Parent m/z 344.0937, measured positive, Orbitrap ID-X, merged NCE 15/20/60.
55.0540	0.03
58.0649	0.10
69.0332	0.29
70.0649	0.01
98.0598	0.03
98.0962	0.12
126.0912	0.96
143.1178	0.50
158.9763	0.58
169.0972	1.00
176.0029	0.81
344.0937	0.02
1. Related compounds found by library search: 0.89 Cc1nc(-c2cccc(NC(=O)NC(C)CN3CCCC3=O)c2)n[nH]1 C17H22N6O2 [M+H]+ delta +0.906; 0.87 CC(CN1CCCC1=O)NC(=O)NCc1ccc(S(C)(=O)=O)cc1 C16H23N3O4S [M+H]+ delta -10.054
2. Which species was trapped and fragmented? [M+H]+
3. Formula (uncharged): C15H19Cl2N3O2
4. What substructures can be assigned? lactam; urea; benzene ring; aryl chloride
5. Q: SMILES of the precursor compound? N(Cc1cccc(Cl)c1Cl)C(=O)NC(C)CN1CCCC1=O
